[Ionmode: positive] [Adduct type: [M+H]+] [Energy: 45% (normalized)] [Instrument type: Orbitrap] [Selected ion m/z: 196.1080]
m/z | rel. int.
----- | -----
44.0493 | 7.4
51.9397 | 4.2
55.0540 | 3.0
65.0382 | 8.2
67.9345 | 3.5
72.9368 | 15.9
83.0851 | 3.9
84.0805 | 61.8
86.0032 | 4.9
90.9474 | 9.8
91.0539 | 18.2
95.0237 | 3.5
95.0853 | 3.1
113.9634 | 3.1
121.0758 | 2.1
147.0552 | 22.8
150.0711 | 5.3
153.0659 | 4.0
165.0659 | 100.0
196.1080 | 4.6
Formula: C9H13N3O2
Smiles: CN1CCCC1c1cc(C(=O)O)n[nH]1
